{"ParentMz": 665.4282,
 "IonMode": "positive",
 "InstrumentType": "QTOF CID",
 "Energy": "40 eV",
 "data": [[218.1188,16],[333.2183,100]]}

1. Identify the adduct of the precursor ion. [2M+H]+
2. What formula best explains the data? C19H28N2O3
3. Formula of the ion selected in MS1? C38H57N4O6+
4. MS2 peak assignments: 333.2183 C19H29N2O3+, 218.1188 C13H16NO2+
5. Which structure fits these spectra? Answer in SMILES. CC1CN(Cc2ccc(C(=O)N3CCCC3CO)cc2)CC(C)O1
